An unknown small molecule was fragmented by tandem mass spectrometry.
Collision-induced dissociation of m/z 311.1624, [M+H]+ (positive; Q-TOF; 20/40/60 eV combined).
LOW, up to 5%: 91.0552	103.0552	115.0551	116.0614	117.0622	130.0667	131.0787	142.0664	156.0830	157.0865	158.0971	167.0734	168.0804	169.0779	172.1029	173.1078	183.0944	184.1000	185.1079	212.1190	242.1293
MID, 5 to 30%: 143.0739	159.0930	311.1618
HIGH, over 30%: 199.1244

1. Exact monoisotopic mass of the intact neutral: 310.1542
2. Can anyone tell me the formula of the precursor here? C16H19N6O+
3. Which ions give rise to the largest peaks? 242.1293 C14H16N3O+, 199.1244 C13H15N2+, 185.1079 C12H13N2+, 184.1000 C12H12N2+, 159.0930 C10H11N2+
4. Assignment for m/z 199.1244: C13H15N2+
5. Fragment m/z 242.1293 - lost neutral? C2H3N3
6. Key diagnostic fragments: 91.0552 = benzyl/tropylium
7. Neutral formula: C16H18N6O
8. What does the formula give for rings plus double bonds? 11
9. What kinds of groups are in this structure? amide, benzene ring, pyrazole
10. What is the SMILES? Cc1cc(C)n(-c2ccc(C(C)NC(=O)c3c[nH]nn3)cc2)n1
